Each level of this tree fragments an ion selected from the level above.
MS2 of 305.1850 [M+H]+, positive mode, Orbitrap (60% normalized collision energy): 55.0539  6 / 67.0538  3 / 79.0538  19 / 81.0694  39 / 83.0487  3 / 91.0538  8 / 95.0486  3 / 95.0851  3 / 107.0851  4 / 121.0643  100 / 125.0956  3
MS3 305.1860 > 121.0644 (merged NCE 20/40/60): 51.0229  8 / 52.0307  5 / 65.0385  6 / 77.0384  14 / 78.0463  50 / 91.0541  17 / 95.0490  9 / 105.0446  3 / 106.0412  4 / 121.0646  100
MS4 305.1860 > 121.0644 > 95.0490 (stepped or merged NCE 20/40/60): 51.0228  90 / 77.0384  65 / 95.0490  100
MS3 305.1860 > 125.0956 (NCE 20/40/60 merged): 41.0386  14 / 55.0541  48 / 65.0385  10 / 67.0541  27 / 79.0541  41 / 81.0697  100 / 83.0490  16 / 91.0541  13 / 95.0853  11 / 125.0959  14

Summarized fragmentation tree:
C17H25N2O3+ -(C9H16N2O2)-> C8H9O+ -(C2H2)-> C6H7O+
C17H25N2O3+ -(C9H12N2O2)-> C8H13O+
1. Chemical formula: C17H24N2O3
2. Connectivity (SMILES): COc1ccc(CNC(=O)NC2CCC23CCOCC3)cc1
